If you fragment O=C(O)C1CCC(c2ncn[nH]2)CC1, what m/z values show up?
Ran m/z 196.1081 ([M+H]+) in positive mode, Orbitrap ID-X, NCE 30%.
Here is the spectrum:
[70.0399, 5];
[81.0698, 2];
[96.0556, 5];
[150.1027, 100];
[178.0977, 54];
[196.1083, 15]
